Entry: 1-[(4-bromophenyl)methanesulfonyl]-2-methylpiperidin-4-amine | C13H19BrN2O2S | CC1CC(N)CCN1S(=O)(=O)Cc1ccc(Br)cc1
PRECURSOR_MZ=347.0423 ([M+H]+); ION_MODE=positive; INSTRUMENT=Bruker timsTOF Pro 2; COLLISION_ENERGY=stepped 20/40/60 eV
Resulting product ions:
89.0391 / 6 [C7H5+]
90.0467 / 14 [C7H6+]
98.0970 / 4 [C6H12N+]
143.0643 / 6 [C6H11N2S+]
161.0747 / 7 [C6H13N2OS+]
168.9650 / 100 [C7H6Br+]
266.0555 / 9
283.0812 / 5
347.0443 / 3 [C13H20BrN2O2S+]
Collision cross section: 173.8
